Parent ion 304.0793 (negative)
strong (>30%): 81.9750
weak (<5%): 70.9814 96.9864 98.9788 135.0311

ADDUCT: [M-H]-
NEUTRAL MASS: 305.0868
FORMULA: C11H19N3O3S2
FRAGMENTS: 81.9750 C3NS-
SMILES: COc1cc(S(=O)(=O)NC2CCCC2N(C)C)sn1
INSTRUMENT: Bruker timsTOF Pro 2
COLLISION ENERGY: 60 eV
CCS: 177.6
